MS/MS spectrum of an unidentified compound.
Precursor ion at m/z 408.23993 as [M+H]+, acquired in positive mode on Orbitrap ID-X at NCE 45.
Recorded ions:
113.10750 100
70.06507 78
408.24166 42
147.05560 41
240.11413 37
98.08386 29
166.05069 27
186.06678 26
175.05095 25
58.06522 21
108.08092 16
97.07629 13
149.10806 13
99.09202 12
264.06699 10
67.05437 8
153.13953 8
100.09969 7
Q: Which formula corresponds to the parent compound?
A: C23H29N5O2
Q: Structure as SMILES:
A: CN1CCN(CC#CCOC2CCN(C(=O)c3cnc4ccccc4n3)CC2)CC1
